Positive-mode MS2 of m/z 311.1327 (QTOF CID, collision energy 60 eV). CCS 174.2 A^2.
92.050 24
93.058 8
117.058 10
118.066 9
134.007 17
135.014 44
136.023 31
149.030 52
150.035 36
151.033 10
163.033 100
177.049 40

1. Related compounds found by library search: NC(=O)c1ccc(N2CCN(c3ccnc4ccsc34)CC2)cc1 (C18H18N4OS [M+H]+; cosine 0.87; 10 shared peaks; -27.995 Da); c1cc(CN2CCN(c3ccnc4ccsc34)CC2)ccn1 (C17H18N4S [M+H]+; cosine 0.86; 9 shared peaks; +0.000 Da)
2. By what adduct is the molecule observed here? [M+H]+
3. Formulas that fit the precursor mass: C17H18N4S (+0.7 ppm), C13H23FO5S (+1.3 ppm), C14H19FN4OS (-3.0 ppm); 38 CHNOPSFCl formulas within 10 ppm
4. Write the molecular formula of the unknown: C17H18N4S
5. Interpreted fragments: 177.049 C9H9N2S+; 163.033 C8H7N2S+; 151.033 C7H7N2S+; 136.023 C7H6NS+; 135.014 C7H5NS+; 134.007 C7H4NS+; 117.058 C8H7N+; 92.050 C6H6N+
6. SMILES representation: n1ccc(N2CCN(Cc3ccccn3)CC2)c2sccc12
